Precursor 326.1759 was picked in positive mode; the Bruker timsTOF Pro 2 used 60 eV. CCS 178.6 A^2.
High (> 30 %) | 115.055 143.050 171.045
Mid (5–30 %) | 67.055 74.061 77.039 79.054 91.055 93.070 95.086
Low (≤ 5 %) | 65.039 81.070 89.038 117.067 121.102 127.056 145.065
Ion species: [M+H]+. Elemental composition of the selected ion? C20H24NO3+. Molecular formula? C20H23NO3. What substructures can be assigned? amide; phenol; benzene ring. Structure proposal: O=C(NC1CCOC2(CCCC2)C1)c1ccc2ccccc2c1O. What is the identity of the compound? 1-hydroxy-N-{6-oxaspiro[4.5]decan-9-yl}naphthalene-2-carboxamide.
